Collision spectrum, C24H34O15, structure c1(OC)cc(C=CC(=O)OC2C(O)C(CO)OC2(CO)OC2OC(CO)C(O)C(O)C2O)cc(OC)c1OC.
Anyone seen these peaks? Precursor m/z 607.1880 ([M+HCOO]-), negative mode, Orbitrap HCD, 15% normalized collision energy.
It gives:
tall [> 30 %]: 237.076 [C12H13O5-] / 323.097 [C12H19O10-] / 561.182 [C24H33O15-]
medium [5–30 %]: 179.055 [C6H11O6-] / 607.188
short [≤ 5 %]: 87.008 [C3H3O3-] / 89.024 [C3H5O3-] / 113.024 [C5H5O3-] / 143.034 [C6H7O4-] / 161.045 [C6H9O5-]
